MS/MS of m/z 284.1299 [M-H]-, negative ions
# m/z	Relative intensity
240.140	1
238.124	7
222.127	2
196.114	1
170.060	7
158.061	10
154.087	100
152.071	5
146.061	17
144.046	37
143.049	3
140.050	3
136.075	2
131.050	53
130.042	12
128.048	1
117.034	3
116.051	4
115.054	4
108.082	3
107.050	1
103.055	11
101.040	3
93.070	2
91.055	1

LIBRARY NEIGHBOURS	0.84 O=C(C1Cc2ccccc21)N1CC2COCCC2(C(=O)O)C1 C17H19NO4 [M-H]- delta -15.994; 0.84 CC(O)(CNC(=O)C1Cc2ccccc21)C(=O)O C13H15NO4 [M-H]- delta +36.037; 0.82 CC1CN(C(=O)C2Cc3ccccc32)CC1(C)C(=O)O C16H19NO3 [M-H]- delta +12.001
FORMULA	C17H19NO3
FRAGMENTS	238.124 C16H16NO-, 158.061 C10H8NO-, 154.087 C8H12NO2-, 146.061 C9H8NO-, 144.046 C9H6NO-, 131.050 C9H7O-, 130.042 C9H6O-, 103.055 C8H7-
SMILES	O=C(O)C1CC12CCN(C(=O)C1Cc3ccccc31)CC2
INSTRUMENT	Bruker timsTOF Pro 2
COLLISION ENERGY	40 eV
CCS	176.8
